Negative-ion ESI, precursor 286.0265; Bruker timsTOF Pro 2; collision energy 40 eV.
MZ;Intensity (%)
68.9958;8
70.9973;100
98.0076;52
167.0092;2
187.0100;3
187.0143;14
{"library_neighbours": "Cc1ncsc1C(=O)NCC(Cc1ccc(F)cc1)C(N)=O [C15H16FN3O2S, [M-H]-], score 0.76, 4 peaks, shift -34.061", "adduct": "[M-H]-", "formula": "C11H8F3N3OS", "fragments": "68.9958 CF3-", "smiles": "Cc1ncsc1C(=O)Nc1cc(C(F)(F)F)ccn1", "name": "4-methyl-N-[4-(trifluoromethyl)pyridin-2-yl]-1,3-thiazole-5-carboxamide"}
